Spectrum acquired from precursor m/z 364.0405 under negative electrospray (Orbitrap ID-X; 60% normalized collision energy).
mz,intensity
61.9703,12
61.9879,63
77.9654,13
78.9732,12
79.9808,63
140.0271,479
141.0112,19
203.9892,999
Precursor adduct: [M+Cl]-
What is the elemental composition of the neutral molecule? C12H16ClN5O2S
Major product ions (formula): 203.9892 C7H7ClNO2S-; 79.9808 H2NO2S-
How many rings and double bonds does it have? 7
Report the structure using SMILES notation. Cc1cc(S(=O)(=O)NCc2nc(N(C)C)n[nH]2)ccc1Cl
